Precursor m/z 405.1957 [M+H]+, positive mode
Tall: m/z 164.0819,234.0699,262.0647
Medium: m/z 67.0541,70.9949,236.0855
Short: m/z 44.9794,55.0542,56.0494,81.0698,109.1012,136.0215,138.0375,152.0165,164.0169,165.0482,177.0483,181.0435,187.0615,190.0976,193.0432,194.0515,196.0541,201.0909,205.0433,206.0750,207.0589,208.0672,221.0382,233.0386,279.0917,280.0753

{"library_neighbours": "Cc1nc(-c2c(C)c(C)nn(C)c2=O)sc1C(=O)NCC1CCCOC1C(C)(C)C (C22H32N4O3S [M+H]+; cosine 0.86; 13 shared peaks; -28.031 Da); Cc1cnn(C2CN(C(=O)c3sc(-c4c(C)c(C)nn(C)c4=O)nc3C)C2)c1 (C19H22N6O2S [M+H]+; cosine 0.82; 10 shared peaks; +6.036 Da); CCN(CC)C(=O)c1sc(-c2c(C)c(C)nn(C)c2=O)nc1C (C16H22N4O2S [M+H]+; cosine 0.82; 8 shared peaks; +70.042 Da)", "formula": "C20H28N4O3S", "fragments": "262.0647 C12H12N3O2S+; 234.0699 C11H12N3OS+; 67.0541 C5H7+", "smiles": "Cc1nc(-c2c(C)c(C)nn(C)c2=O)sc1C(=O)NCC(O)C1CCCCC1", "instrument": "Orbitrap ID-X", "collision_energy": "NCE 60%"}
